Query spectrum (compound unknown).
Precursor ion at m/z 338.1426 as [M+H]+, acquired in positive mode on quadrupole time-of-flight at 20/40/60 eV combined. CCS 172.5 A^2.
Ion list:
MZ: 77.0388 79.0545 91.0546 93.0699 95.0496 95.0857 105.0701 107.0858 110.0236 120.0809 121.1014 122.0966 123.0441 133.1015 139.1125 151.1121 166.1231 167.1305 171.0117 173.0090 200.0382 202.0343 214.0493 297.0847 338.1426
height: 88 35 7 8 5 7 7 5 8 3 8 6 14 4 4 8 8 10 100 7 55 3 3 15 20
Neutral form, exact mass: 337.1348. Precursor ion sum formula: C17H24NO4S+. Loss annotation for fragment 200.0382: C9H14O. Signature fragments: 77.0388 = phenyl. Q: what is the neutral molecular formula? C17H23NO4S. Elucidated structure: COc1ccccc1S(=O)(=O)N1CC2(CCOCC2)C1C1CC1.
